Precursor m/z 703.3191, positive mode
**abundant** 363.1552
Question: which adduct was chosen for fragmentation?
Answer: [2M+Na]+
Question: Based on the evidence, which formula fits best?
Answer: C17H20N6O2
Question: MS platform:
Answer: Bruker timsTOF Pro 2
Question: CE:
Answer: 20 eV
Question: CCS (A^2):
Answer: 272.7
